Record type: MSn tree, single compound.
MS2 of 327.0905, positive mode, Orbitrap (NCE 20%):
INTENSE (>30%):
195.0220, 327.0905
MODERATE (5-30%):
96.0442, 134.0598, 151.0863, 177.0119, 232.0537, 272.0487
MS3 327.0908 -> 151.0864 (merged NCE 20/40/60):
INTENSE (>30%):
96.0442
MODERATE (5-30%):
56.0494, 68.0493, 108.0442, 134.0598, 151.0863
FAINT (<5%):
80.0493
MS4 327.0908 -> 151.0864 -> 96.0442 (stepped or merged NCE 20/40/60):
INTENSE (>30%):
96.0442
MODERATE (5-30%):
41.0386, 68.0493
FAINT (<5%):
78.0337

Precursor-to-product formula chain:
C16H15N4O2S+ -(C8H4N2OS)-> C8H11N2O+ -(C3H5N)-> C5H6NO+
1. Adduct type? [M+H]+
2. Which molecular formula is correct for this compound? C16H14N4O2S
3. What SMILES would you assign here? O=C(c1cc(-c2cccs2)[nH]n1)N1CC(Oc2cccnc2)C1
